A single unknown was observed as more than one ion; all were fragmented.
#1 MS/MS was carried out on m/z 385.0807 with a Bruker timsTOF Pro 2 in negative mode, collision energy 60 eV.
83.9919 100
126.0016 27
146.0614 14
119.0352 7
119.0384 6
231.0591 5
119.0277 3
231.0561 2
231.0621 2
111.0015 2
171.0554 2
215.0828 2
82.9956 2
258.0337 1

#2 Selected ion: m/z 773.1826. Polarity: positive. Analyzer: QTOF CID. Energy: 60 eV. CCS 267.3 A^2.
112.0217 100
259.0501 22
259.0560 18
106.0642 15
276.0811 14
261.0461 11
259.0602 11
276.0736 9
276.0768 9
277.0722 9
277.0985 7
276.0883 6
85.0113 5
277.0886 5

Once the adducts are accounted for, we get 386.0880 from 385.0807 as [M-H]-, 386.0877 from 773.1826 as [2M+H]+.
Predicted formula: C18H18N4O2S2. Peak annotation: from the [M-H]- precursor, 231.0591 C12H11N2OS-; 146.0614 C9H8NO-; 126.0016 C5H4NOS-; 83.9919 C3H2NS-. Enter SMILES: CC(NC(=O)c1ccc(C(=O)NC(C)c2cncs2)cc1)c1cncs1.
